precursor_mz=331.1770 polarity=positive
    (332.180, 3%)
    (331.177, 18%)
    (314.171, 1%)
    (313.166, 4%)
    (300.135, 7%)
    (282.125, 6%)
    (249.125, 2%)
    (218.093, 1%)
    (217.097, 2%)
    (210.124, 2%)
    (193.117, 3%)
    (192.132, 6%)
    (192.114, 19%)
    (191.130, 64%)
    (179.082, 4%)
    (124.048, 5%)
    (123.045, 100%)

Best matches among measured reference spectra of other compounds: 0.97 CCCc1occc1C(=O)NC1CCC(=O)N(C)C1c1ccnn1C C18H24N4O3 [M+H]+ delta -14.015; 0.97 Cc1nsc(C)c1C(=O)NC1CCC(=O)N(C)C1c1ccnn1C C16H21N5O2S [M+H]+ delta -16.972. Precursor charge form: [M+H]+. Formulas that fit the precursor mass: C17H22N4O3 (+1.6 ppm), C13H27FO8 (+2.2 ppm), C13H28ClFN2O4 (-7.4 ppm), C17H27FO3S (+9.8 ppm); 39 CHNOPSFCl formulas within 10 ppm. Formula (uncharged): C17H22N4O3. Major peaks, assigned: 192.114 C10H14N3O+; 191.130 C10H15N4+; 123.045 C7H7O2+. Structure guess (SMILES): C(=O)(NC1CCC(=O)N(C)C1c1ccnn1C)c1cc(C)oc1C. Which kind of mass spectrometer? Bruker timsTOF Pro 2. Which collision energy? 20 eV. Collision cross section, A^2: 183.5.
